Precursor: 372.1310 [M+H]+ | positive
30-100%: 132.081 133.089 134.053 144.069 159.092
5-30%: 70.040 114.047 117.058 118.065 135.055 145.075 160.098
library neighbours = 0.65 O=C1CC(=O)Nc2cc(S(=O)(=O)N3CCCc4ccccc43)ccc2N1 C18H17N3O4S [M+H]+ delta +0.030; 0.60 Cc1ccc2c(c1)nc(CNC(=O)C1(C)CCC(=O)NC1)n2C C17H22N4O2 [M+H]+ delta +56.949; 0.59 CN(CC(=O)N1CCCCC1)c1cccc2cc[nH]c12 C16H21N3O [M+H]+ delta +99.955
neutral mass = 371.1228
candidate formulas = C16H23FN3O2PS (+1.2 ppm), C17H17N5O5 (+2.0 ppm), C15H19F2N5O2S (+2.6 ppm), C14H23F2NO6S (+6.2 ppm); 96 CHNOPSFCl formulas within 10 ppm
formula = C15H19F2N5O2S
fragments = 159.092 C10H11N2+; 134.053 C4H6F2N3+; 132.081 C9H10N+
groups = aniline nitrogen; sulfonamide; benzene ring
smiles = CS(=O)(=O)N1CCc2c(cccc2NCc2ncnn2CC(F)F)C1
instrument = Bruker timsTOF Pro 2
collision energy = 60 eV
ccs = 172.9
